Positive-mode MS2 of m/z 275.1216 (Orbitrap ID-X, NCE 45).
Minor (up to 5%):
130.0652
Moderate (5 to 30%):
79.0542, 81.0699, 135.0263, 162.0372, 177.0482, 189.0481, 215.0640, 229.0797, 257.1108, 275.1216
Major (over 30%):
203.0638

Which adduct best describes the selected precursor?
[M+H]+
What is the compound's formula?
C15H18N2OS
Ion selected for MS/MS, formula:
C15H19N2OS+
What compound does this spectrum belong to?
1-(5-Phenyl-1,3-thiazol-2-yl)azepan-4-ol
Structure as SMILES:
OC1CCCN(c2ncc(-c3ccccc3)s2)CC1
